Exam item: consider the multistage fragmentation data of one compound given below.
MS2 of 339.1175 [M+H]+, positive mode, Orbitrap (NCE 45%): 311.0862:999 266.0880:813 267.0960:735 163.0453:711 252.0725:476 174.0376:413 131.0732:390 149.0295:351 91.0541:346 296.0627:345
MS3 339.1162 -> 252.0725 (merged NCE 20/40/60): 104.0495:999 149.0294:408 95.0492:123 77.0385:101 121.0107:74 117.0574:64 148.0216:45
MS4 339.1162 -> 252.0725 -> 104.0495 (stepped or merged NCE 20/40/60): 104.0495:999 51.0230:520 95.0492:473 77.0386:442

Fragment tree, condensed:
C19H19N2O2S+ -(C4H7O2)-> C15H12N2S+ -(C8H6NS)-> C7H6N+
1. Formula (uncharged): C19H18N2O2S
2. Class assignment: Organonitrogen compounds / Amines
3. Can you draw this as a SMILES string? CCOC(=O)c1ccc(N(C)c2csc(-c3ccccc3)n2)cc1
4. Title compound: Neuropathiazol
